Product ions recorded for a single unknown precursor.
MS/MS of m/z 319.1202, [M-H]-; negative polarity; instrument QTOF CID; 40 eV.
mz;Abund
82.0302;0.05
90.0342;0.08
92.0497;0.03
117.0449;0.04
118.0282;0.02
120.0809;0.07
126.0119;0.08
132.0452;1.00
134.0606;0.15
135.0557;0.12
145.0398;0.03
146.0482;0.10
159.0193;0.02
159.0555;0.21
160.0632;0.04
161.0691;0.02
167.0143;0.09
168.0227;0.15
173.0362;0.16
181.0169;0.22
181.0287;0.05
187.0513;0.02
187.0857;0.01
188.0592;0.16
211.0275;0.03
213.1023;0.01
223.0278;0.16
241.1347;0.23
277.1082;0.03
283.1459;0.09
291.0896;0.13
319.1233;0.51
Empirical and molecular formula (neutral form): C17H21ClN2O2. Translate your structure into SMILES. CC(=O)Nc1ccc(Cl)c(C(=O)NCCC2=CCCCC2)c1. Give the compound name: 2-chloro-N-[2-(cyclohex-1-en-1-yl)ethyl]-5-acetamidobenzamide.
